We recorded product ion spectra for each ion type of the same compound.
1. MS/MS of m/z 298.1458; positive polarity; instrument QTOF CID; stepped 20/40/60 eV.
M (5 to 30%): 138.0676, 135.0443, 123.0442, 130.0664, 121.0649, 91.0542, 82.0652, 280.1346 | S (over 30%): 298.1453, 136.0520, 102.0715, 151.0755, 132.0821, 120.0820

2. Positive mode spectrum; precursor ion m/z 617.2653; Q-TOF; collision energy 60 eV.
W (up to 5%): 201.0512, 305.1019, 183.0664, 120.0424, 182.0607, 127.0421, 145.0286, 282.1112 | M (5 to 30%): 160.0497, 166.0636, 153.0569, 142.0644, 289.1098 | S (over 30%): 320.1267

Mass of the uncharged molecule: 297.1385 from 298.1458 as [M+H]+; 297.1380 from 617.2653 as [2M+Na]+.
FORMULA: C15H20FNO4
FRAGMENTS: from the [2M+Na]+ precursor, 320.1267 C15H20FNNaO4+, 166.0636 C7H10FNNaO+, 160.0497 C8H9NaO2+, 142.0644 C5H10FNNaO+
NAME: 1-[(2S,4S)-4-fluoro-2-(hydroxymethyl)pyrrolidin-1-yl]-2-(2-methoxy-4-methylphenoxy)ethan-1-one
SMILES: COc1cc(C)ccc1OCC(=O)N1CC(F)CC1CO
